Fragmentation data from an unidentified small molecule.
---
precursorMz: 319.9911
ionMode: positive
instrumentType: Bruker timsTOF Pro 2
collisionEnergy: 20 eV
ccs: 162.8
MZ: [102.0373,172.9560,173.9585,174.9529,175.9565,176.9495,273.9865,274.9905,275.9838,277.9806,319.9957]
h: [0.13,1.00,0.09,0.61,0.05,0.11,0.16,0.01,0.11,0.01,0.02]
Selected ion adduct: [M+H]+. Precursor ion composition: C12H12Cl2NO3S+. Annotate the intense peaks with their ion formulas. 273.9865 C11H10Cl2NOS+, 172.9560 C7H3Cl2O+, 102.0373 C4H8NS+. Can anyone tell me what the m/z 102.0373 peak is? C4H8NS+. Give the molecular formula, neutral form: C12H11Cl2NO3S. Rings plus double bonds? 7. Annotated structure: Clc1ccc(C(=O)NC2(C(=O)O)CCSC2)c(Cl)c1.
